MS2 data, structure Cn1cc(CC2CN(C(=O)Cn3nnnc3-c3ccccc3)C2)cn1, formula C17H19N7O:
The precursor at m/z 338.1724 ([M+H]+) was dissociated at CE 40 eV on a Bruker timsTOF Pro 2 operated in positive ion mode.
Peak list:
77.039 21
94.066 28
95.062 70
119.061 38
121.077 43
131.061 100
133.077 37
135.092 65
Ion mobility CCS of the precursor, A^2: 175.1
